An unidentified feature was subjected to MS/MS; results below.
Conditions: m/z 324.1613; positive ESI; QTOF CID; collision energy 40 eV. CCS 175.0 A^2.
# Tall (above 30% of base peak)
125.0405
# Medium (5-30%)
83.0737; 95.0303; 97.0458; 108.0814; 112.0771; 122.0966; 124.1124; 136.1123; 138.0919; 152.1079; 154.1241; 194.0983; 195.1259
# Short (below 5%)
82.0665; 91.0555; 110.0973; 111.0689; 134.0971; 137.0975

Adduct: [M+H]+
Formula: C17H22FNO4
Rdbe: 7
Name: 2-(4-fluorophenoxy)-1-[2-(4-hydroxyoxan-3-yl)pyrrolidin-1-yl]ethan-1-one
Smiles: O=C(COc1ccc(F)cc1)N1CCCC1C1COCCC1O
